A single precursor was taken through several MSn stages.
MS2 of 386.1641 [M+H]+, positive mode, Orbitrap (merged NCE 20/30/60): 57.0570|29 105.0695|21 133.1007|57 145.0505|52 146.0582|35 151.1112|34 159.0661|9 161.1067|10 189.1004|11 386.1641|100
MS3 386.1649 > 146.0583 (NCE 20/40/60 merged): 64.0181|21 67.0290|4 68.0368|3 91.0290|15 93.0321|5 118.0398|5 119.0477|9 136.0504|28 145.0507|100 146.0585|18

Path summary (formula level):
C19H24N5O2S+ -(C12H18NO2S)-> C7H6N4+
State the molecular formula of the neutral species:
C19H23N5O2S
Canonical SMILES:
Cc1cc(C)c(C)c(S(=O)(=O)N(C)C2CN(c3nccnc3C#N)C2)c1C
